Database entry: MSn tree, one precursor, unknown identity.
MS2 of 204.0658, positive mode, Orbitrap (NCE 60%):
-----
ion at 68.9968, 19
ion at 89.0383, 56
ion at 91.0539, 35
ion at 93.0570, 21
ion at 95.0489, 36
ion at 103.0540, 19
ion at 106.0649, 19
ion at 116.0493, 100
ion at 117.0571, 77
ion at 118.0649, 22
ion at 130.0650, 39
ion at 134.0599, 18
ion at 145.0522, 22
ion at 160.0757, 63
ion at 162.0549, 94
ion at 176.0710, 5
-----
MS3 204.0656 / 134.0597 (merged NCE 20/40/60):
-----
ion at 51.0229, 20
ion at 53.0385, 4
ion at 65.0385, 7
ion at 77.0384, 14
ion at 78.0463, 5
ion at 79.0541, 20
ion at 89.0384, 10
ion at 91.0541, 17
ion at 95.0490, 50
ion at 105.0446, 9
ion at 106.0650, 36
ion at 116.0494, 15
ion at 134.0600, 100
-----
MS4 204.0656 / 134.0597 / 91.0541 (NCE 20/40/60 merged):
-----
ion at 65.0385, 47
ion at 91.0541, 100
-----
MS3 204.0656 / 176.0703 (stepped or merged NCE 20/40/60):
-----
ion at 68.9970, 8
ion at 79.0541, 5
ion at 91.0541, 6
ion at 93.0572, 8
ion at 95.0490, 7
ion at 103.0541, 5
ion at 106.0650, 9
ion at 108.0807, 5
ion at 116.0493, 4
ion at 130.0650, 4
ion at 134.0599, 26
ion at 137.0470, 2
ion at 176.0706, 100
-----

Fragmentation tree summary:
C11H10NO3+, minus CO gives C10H10NO2+
ADDUCT: [M+H]+
FORMULA: C11H9NO3
SMILES: Cn1c(C(=O)O)cc(=O)c2ccccc21
NAME: 1-Methyl-4-oxo-1,4-dihydroquinoline-2-carboxylic acid
